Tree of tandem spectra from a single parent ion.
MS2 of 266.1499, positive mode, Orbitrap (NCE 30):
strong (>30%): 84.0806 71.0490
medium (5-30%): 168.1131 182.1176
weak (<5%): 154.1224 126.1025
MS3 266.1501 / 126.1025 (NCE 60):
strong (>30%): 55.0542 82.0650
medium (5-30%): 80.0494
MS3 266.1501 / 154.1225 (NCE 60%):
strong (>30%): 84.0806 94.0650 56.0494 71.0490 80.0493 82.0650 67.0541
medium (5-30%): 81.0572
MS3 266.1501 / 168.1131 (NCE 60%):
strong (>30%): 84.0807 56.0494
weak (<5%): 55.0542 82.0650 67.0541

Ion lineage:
C13H20N3O3+, minus C7H8O3 gives C6H12N3+
C13H20N3O3+, minus C4H4N2O2 gives C9H16NO+
C13H20N3O3+, minus C5H6O2 gives C8H14N3O+
Question: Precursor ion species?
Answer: [M+H]+
Question: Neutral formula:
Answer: C13H19N3O3
Question: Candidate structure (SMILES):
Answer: C1CCN(C(=O)C2CCCO2)C(c2noc(C)n2)C1
